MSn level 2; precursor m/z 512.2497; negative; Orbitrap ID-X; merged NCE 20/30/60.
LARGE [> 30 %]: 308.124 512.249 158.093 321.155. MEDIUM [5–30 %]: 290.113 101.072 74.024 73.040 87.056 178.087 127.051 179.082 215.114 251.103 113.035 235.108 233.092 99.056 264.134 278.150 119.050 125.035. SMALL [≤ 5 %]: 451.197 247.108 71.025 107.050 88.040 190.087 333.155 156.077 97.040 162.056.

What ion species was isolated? [M-H]-
Exact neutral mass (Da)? 513.2587
Any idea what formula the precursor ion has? C26H34N5O6-
What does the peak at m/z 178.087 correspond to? C10H12NO2-
What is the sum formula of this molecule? C26H35N5O6
Structure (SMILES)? C(=O)(NCCO)C(Cc1ccccc1)N(C)C(=O)CNC(=O)C(C)NC(=O)C(N)Cc1ccc(O)cc1
Identify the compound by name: DAMGO
